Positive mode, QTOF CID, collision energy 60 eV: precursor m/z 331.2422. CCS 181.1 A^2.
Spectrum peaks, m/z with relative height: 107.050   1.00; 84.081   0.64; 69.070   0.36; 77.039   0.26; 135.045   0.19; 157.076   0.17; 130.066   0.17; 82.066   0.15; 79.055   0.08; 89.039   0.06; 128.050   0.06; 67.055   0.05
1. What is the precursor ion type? [M+H]+
2. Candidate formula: C17H34N2O2S
3. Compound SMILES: CC(C)CS(=O)(=O)N1CCC(NC(C)C2CCCCC2)CC1
4. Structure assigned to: N-(1-cyclohexylethyl)-1-(2-methylpropanesulfonyl)piperidin-4-amine
